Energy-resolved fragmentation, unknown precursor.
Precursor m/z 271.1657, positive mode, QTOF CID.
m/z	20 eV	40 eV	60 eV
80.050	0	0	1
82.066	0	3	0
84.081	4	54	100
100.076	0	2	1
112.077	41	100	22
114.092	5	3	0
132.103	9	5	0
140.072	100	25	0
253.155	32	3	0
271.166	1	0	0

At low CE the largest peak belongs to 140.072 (C7H10NO2+); by high CE, 84.081 (C5H10N+) is largest.
Q: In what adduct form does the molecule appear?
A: [M+H]+
Q: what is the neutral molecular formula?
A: C13H22N2O4
Q: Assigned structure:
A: COC1CC(CO)N(C(=O)CN2CCCCC2=O)C1
Q: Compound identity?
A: 1-{2-[(2S,4S)-2-(hydroxymethyl)-4-methoxypyrrolidin-1-yl]-2-oxoethyl}piperidin-2-one
